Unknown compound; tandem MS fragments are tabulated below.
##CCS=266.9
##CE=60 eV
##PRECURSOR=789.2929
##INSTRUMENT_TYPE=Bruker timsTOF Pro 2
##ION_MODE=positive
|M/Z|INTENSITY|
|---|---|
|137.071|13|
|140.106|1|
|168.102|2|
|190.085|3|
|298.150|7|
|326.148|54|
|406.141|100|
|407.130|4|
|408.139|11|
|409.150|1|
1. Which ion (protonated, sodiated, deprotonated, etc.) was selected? [2M+Na]+
2. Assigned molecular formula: C17H25N3O5S
3. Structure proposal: COc1cc(NC(=O)C(C)NC(=O)C2CCCC2)ccc1NS(C)(=O)=O
